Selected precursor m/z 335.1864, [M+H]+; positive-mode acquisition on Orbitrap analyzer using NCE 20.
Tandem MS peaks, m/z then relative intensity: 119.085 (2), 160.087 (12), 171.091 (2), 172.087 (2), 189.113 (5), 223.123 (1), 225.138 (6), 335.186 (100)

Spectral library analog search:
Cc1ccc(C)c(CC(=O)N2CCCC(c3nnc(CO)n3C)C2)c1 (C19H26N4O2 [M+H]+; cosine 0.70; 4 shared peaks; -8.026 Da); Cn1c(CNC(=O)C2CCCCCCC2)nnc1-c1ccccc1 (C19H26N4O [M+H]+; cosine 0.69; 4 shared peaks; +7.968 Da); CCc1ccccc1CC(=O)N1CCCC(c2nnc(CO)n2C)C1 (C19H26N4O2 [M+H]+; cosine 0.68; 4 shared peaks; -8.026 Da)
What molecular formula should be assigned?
C20H22N4O
Identify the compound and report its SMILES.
CCC(C(=O)N1CCc2c(cnc3cc(C)nn23)C1)c1ccccc1
